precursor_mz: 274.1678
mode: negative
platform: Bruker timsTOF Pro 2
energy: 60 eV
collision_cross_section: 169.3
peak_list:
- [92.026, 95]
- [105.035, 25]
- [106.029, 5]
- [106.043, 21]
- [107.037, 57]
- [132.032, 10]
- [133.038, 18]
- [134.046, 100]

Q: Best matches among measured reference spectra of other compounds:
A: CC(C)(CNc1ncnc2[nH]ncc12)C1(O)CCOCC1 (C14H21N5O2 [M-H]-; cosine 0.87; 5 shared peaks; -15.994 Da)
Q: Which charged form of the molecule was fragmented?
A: [M-H]-
Q: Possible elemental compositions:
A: C14H21N5O (+1.7 ppm), C12H26N3O2P (-4.3 ppm), C13H26ClN3O (-5.0 ppm); 7 CHNOPSFCl formulas within 10 ppm
Q: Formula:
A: C14H21N5O
Q: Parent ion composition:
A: C14H20N5O-
Q: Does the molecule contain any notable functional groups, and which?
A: pyrazole, pyrimidine
Q: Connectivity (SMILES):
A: CC(C)(C)C1OCCC1CNc1ncnc2[nH]ncc12
